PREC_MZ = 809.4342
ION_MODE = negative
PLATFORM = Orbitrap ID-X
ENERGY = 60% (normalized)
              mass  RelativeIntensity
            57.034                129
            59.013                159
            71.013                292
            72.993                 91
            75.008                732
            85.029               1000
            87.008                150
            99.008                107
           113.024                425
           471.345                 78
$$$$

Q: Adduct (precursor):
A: [M-H]-
Q: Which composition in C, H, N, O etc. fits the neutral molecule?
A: C42H66O15
Q: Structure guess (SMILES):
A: CC1(C)CCC2(C(=O)OC3OC(CO)C(O)C(O)C3O)CCC3(C)C(=CCC4C5(C)CCC(OC6OC(C(=O)O)C(O)C(O)C6O)C(C)(CO)C5CCC43C)C2C1
Q: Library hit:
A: Ilexoside xlviii
Q: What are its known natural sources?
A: Chenopodium quinoa, Ilex rotunda, Ilex pernyi and others
